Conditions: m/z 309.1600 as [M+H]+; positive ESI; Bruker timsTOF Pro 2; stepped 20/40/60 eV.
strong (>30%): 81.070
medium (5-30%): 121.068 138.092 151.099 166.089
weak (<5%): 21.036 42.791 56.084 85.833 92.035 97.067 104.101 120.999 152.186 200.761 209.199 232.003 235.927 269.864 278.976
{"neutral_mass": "308.1525", "fragments": "138.092 C8H12NO+, 97.067 C6H9O+, 81.070 C6H9+", "formula": "C19H20N2O2", "rdbe": "11", "name": "2-[(cyclohex-3-en-1-yl)formamido]-N-(naphthalen-1-yl)acetamide", "smiles": "O=C(CNC(=O)C1CC=CCC1)Nc1cccc2ccccc12"}
